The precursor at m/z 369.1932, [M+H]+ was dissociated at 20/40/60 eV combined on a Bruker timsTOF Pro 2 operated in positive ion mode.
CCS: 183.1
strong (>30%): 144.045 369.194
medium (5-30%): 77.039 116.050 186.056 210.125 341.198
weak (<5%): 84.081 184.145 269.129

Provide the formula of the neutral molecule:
C20H24N4O3
Structure, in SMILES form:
Cc1onc(-c2ccccc2)c1C(=O)N1CCCC(N2CCNCC2=O)C1
Chemical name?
1-[1-(5-methyl-3-phenyl-1,2-oxazole-4-carbonyl)piperidin-3-yl]piperazin-2-one
